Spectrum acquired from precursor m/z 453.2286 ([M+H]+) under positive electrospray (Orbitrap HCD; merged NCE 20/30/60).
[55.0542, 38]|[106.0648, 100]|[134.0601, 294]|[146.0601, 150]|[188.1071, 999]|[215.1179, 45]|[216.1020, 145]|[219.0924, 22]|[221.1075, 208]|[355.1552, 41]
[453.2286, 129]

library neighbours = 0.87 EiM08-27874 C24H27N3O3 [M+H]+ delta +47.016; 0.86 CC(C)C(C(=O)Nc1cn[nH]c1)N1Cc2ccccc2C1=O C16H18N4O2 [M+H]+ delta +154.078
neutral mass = 452.2212
candidate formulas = C28H28N4O2 (+0.2 ppm), C17H31ClF2N8O2 (-2.9 ppm), C17H36ClF3N4O2S (+3.0 ppm), C21H33FN6S2 (+4.7 ppm); 77 CHNOPSFCl formulas within 5 ppm
formula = C28H28N4O2
fragments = 355.1552 C22H19N4O+; 221.1075 C15H13N2+; 216.1020 C13H14NO2+; 215.1179 C13H15N2O+; 188.1071 C12H14NO+; 146.0601 C9H8NO+; 134.0601 C8H8NO+; 106.0648 C7H8N+
rdbe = 17
smiles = CC(C)C(C(=O)NC(Cc1ccccc1)c1nc2ccccc2[nH]1)N1Cc2ccccc2C1=O
